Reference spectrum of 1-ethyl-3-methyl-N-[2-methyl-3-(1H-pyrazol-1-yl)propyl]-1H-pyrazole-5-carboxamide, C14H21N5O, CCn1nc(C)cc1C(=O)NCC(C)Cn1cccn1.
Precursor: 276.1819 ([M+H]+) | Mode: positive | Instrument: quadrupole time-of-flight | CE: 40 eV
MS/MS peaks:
81.0445, 2 = C4H5N2+; 109.0400, 75 = C5H5N2O+; 111.0922, 3 = C6H11N2+; 123.0920, 9 = C7H11N2+; 137.0717, 100 = C7H9N2O+.
CCS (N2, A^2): 166.7
